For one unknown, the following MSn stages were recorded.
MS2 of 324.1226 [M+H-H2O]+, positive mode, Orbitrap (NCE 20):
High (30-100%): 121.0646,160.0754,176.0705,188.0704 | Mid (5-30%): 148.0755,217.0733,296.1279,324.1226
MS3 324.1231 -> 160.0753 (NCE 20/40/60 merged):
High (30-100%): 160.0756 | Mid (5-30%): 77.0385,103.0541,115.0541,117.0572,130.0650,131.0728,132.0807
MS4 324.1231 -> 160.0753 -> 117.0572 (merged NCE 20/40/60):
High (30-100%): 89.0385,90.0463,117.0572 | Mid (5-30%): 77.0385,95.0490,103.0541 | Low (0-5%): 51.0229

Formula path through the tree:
C19H18NO4+ -(C9H8O3)-> C10H10NO+ -(C2H3O)-> C8H7N+
formula	C19H19NO5
smiles	c1coc(C(O)(CNC(=O)COc2ccccc2C)c2ccoc2)c1
